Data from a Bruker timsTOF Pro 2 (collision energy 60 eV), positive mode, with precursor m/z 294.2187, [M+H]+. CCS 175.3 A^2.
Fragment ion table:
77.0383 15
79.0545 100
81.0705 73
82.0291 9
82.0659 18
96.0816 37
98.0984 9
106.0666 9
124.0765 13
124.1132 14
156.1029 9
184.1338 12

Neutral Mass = 293.2103
Precursor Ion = C16H28N3O2+
Fragments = 184.1338 C10H18NO2+, 124.1132 C8H14N+, 124.0765 C7H10NO+, 96.0816 C6H10N+, 82.0659 C5H8N+, 81.0705 C6H9+, 79.0545 C6H7+, 77.0383 C6H5+
Formula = C16H27N3O2
Rdbe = 5
Groups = amide, methoxy, piperidine, imidazole
Smiles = C1CN(C(=O)CCn2ccnc2C(C)C)CCC1COC
